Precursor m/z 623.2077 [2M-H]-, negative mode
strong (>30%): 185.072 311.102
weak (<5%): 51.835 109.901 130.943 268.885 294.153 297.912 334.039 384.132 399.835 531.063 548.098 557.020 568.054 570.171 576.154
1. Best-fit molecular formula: C15H15F3N2O2
2. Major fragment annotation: 185.072 C11H9N2O-
3. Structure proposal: Cc1cc(C(=O)NCCC(O)C(F)(F)F)c2ccccc2n1
4. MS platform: Bruker timsTOF Pro 2
5. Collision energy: stepped 20/40/60 eV
6. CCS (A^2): 222.7
